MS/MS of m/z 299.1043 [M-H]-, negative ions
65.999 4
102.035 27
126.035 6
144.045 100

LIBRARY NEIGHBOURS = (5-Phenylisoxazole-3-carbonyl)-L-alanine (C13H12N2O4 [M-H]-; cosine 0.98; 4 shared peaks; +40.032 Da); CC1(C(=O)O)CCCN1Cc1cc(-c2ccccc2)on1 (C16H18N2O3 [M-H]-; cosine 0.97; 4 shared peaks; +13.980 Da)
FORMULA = C16H16N2O4
FRAGMENTS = 144.045 C9H6NO-, 126.035 C9H4N-, 65.999 C3NO-
SMILES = O=C(O)C1CCCCN1C(=O)c1cc(-c2ccccc2)on1
INSTRUMENT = Bruker timsTOF Pro 2
COLLISION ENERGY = 40 eV
CCS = 238.9
